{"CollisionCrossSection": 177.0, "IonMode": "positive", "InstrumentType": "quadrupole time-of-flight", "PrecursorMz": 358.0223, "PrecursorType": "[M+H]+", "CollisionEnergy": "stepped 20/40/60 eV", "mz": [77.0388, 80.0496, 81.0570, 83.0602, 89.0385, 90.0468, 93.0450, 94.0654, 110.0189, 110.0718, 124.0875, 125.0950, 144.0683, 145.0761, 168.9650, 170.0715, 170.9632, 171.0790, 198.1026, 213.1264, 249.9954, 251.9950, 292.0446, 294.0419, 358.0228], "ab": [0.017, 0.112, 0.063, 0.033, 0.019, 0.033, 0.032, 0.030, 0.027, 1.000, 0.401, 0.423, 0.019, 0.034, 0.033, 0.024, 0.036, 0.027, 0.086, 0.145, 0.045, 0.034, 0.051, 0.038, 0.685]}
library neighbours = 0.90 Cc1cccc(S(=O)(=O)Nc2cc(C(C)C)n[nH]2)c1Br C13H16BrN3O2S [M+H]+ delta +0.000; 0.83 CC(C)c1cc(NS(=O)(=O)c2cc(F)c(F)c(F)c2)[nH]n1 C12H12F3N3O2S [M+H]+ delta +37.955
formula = C13H16BrN3O2S
fragments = 124.0875 C6H10N3+, 110.0718 C5H8N3+, 80.0496 C5H6N+
smiles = Cc1cc(Br)ccc1S(=O)(=O)Nc1cc(C(C)C)n[nH]1
